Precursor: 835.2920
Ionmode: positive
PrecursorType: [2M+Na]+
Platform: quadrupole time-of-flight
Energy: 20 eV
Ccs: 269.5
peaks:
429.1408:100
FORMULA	C21H21F3N2O3
